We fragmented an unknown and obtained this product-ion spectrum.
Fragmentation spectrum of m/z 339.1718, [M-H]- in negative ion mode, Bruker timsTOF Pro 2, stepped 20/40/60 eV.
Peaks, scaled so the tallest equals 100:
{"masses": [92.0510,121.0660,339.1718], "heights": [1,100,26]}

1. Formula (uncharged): C20H24N2O3
2. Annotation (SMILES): Cc1ccc(C)c(OC2CCN(Cc3ncccc3C(=O)O)CC2)c1
